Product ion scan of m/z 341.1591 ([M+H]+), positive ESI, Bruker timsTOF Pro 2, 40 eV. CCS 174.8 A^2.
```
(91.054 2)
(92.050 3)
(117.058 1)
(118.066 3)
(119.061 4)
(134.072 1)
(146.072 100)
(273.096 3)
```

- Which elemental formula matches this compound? C16H19F3N4O
- Unsaturation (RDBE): 8
- Deduced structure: Cc1cnc2c(cnn2CC(=O)N(CC(F)(F)F)C2CCCC2)c1
